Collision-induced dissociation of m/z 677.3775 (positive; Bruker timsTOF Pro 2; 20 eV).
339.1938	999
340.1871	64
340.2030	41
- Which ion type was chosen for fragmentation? [2M+H]+
- So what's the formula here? C18H22N6O
- Assign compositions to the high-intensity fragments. 339.1938 C18H23N6O+
